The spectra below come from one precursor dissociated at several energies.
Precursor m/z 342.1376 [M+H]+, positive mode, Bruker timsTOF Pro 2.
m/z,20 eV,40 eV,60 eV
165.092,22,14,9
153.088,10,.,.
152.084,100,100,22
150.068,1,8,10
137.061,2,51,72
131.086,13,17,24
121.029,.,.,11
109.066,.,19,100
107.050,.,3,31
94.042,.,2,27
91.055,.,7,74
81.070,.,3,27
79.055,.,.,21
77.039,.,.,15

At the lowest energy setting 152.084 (C9H12O2+) is the base peak; at the highest, 109.066 (C7H9O+) is.
Q: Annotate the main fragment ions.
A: 152.084 C9H12O2+, 150.068 C9H10O2+, 137.061 C8H9O2+, 109.066 C7H9O+, 107.050 C7H7O+, 94.042 C6H6O+, 91.055 C7H7+, 77.039 C6H5+
Q: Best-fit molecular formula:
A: C16H23NO5S
Q: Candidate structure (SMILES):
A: COc1cc(C)c(S(=O)(=O)CC(=O)NC2CCCC2)cc1OC
